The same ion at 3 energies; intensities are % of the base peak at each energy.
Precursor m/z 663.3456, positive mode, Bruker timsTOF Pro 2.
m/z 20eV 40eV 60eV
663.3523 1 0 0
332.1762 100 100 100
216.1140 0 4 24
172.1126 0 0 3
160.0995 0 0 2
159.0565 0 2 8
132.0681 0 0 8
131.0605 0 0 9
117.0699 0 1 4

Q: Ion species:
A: [2M+H]+
Q: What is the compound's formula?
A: C21H21N3O
Q: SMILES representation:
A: O=C(Cc1c[nH]c2ncccc12)N(C1CC1)C1CCc2ccccc21
